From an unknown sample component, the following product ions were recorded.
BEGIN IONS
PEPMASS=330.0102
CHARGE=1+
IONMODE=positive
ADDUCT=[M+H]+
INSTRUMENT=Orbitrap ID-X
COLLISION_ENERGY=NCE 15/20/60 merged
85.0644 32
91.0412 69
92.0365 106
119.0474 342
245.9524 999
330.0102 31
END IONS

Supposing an [M+H]+ ion, M works out to 330.0102 - 1.0073 = 329.0029 Da.
Elemental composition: C11H12IN3O, +1.3 ppm, RDBE 7.
Taking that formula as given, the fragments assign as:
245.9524 C6H5IN3+, loss of C5H8O
119.0474 C6H5N3+, loss of C5H8IO
85.0644 C5H9O+, loss of C6H4IN3
Best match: Ic1nn(C2CCCCO2)c2cccnc12 [C11H12IN3O]
